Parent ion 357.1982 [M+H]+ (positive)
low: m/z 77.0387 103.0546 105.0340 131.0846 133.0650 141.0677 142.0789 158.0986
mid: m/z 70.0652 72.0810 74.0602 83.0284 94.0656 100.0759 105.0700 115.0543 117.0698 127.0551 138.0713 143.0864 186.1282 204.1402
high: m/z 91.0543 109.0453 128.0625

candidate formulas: C18H26F2N2O3 (-0.6 ppm), C21H25FN2O2 (+2.6 ppm), C14H33N2O4PS (+3.0 ppm), C15H27F3N2O4 (-3.8 ppm), C11H29N6O5P (-7.8 ppm); 46 CHNOPSFCl formulas within 10 ppm
formula: C21H25FN2O2
diagnostic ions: 109.0453 = fluorobenzyl; 91.0543 = benzyl/tropylium
rdbe: 10
name: N-[(2-fluorophenyl)methyl]-2-[(3R,4R)-3-(hydroxymethyl)-4-phenylpiperidin-1-yl]acetamide
smiles: C1CC(c2ccccc2)C(CO)CN1CC(=O)NCc1ccccc1F
instrument: Bruker timsTOF Pro 2
collision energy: 60 eV
ccs: 191.4
